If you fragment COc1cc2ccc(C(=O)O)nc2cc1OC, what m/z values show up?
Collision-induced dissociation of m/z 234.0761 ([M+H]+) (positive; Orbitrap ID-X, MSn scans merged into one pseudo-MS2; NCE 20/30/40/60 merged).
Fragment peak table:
89.0385|26
116.0495|14
162.0550|15
172.0393|20
188.0706|41
190.0499|54
206.0812|100
234.0764|27
